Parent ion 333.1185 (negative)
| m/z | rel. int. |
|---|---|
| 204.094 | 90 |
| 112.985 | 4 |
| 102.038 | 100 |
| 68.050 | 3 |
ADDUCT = [M-H]-
CANDIDATE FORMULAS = C15H21ClF2N2O2 (-0.6 ppm), C12H24F2O6S (-1.2 ppm), C16H19FN4OS (-1.7 ppm); 31 CHNOPSFCl formulas within 5 ppm
FORMULA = C16H19FN4OS
FRAGMENTS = 204.094 C11H11FN3-, 102.038 C4H8NS-, 68.050 C4H6N-
RDBE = 9
GROUPS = urea, thioether, benzene ring, pyrazole, aryl fluoride
SMILES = Cc1cc(C)n(-c2ccc(NC(=O)N3CCSCC3)cc2F)n1
INSTRUMENT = Orbitrap ID-X
COLLISION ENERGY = 30% (normalized)
